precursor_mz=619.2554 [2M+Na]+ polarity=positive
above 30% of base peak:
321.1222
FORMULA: C17H18N2O3
INSTRUMENT: Bruker timsTOF Pro 2
COLLISION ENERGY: 40 eV
CCS: 238.9
